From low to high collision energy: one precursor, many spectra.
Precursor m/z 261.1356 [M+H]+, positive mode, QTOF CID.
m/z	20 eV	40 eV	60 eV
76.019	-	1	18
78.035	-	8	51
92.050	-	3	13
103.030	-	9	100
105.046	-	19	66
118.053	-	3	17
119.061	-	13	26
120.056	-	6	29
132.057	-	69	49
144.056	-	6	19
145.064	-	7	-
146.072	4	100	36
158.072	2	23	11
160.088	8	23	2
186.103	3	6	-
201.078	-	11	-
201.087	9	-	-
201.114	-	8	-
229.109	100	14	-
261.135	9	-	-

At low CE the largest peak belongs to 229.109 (C12H13N4O+); by high CE, 103.030 (C6H3N2+) is largest.
Fragments: 229.109 C12H13N4O+; 201.078 C10H9N4O+; 160.088 C9H10N3+; 158.072 C9H8N3+; 146.072 C8H8N3+; 144.056 C8H6N3+; 132.057 C7H6N3+; 120.056 C6H6N3+
Formula: C13H16N4O2
Smiles: COC(=O)N1CCCN(c2ncccc2C#N)CC1
